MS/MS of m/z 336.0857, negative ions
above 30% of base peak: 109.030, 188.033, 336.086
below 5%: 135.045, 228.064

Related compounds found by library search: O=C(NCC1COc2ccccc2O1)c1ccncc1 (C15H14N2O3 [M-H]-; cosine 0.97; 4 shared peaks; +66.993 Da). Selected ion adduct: [M-H]-. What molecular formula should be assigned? C17H14F3NO3. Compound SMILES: C(NC(=O)c1ccc(C(F)(F)F)cc1)C1COc2ccccc2O1. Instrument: Bruker timsTOF Pro 2. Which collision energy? 20 eV. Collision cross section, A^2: 177.5.
